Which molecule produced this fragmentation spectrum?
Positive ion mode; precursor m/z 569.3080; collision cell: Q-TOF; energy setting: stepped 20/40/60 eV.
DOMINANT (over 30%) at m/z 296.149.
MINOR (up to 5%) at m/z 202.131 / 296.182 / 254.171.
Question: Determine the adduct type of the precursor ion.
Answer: [2M+Na]+
Question: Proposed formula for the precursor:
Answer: C28H38N10NaO2+
Question: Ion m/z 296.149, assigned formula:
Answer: C14H19N5NaO+
Question: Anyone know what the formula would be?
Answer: C14H19N5O
Question: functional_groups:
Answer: amide; piperidine; pyrazole
Question: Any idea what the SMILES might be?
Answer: Cc1cc(C)n(C2CCCN(C(=O)c3cc[nH]n3)C2)n1
